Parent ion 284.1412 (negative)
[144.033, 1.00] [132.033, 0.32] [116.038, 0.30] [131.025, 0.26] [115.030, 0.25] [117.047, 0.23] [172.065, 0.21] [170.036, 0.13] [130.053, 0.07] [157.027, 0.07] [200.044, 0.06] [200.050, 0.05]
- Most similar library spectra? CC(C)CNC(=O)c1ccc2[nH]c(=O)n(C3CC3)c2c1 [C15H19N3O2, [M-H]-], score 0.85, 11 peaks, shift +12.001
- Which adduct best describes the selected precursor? [M-H]-
- What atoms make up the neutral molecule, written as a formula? C16H19N3O2
- What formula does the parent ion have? C16H18N3O2-
- Neutral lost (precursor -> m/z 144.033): C8H14NO
- Output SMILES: C=C(CC)CNC(=O)c1ccc2[nH]c(=O)n(C3CC3)c2c1
- MS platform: Bruker timsTOF Pro 2
- Energy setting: 60 eV
- Collision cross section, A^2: 177.0
